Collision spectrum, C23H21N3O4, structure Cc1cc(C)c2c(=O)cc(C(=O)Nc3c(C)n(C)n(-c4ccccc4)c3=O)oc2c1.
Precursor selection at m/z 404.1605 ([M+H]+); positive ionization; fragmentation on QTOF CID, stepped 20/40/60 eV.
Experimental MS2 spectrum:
MAJOR | 117.0705 [C9H9+], 404.1613 [C23H22N3O4+]
MODERATE | 145.0660 [C10H9O+], 173.0610 [C11H9O2+], 201.0555 [C12H9O3+], 386.1511 [C23H20N3O3+]
MINOR | 91.0548, 115.0548 [C9H7+], 226.0872, 283.1080, 304.0973
CCS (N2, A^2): 204.3
